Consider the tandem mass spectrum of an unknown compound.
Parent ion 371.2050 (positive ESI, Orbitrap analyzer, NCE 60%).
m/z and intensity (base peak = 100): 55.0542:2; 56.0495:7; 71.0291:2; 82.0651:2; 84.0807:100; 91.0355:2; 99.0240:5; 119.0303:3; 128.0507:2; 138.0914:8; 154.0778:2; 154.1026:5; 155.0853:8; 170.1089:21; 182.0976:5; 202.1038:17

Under [M+H]+, neutral M equals 371.2050 - 1.0073 = 370.1977 Da.
Formula: C18H25F3N4O, -0.9 ppm, RDBE 7 (one of 27 candidates at 5 ppm).
Explained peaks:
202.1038 C10H14F2NO+, loss of C8H12FN3
170.1089 C8H13FN3+, loss of C10H13F2NO
138.0914 C8H12NO+, loss of C10H14F3N3
84.0807 C5H10N+, loss of C13H16F3N3O; tetrahydropyridinium (piperidine type)
56.0495 C3H6N+, loss of C15H20F3N3O
Substructures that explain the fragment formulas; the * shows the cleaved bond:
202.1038 *C1CCCN(C(=O)C2CC(F)(F)C2)C1
170.1089 *N(C)c1ncnc(C(C)C)c1F
84.0807 *C1CCCN(*)C1
Formula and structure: C18H25F3N4O; CC(C)c1ncnc(N(C)C2CCCN(C(=O)C3CC(F)(F)C3)C2)c1F
